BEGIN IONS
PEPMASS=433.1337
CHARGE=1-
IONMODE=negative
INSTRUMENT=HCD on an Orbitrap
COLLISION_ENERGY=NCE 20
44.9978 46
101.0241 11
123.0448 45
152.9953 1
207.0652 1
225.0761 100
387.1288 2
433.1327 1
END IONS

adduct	[M+HCOO]-
candidate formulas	C22H20N4OS (-0.7 ppm), C17H24O10 (-3.7 ppm), C13H29ClN4O3S2 (-3.8 ppm), C19H27ClFO3P (-4.0 ppm), C12H21N8O5P (-4.5 ppm); 66 CHNOPSFCl formulas within 5 ppm
formula	C17H24O10
precursor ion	C18H25O12-
fragments	225.0761 C11H13O5-, 123.0448 C7H7O2-, 101.0241 C4H5O3-, 44.9978 CHO2-
class	Lipids and lipid-like molecules > Prenol lipids > Terpene glycosides
np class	Terpenoids / Monoterpenoids
smiles	COC(=O)C1=COC(OC2OC(CO)C(O)C(O)C2O)C2C(CO)=CCC12
name	Geniposide
